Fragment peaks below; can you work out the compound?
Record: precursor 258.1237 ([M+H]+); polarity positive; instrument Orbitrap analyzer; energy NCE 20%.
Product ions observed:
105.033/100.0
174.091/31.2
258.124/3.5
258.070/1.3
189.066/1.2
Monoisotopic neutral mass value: 257.1164
Calculated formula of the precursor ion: C14H16N3O2+
Assign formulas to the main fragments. 174.091 C11H12NO+; 105.033 C7H5O+
Which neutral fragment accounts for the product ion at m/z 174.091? C3H4N2O
Is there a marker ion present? 105.033 = benzoyl
Which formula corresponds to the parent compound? C14H15N3O2
Calc. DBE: 9
Which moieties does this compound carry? amide; benzene ring; pyrrolidine
Which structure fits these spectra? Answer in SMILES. Cc1nnc(C2CCCN2C(=O)c2ccccc2)o1
